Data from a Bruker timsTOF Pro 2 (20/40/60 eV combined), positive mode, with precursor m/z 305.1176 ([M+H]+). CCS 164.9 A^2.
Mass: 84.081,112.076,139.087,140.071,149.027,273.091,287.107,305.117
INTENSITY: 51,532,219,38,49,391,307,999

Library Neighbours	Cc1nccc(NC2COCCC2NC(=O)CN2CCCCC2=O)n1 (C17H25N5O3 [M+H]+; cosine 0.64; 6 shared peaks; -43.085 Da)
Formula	C12H20N2O5S
Fragments	287.107 C12H19N2O4S+, 273.091 C11H17N2O4S+, 139.087 C7H11N2O+, 112.076 C6H10NO+, 84.081 C5H10N+
Smiles	COC1CS(=O)(=O)CC1NC(=O)C1(C)CCN(C)C1=O
